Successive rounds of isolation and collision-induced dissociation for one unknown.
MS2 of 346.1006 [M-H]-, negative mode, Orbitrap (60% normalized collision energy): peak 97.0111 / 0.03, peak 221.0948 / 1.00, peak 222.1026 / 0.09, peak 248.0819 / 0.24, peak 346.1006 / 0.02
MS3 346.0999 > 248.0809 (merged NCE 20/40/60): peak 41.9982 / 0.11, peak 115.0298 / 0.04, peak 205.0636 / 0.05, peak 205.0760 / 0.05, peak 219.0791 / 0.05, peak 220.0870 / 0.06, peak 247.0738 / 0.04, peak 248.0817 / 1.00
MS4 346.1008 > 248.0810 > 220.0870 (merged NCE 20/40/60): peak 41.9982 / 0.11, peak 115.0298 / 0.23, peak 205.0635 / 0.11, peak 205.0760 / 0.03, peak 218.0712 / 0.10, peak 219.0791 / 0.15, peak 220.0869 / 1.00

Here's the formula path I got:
C20H16N3OS- -(C5H6S)-> C15H10N3O- -(CO)-> C14H10N3-
FORMULA: C20H17N3OS
SMILES: Cc1ccc2nc(-c3ccc(NC(=O)Cc4cccs4)cc3)[nH]c2c1
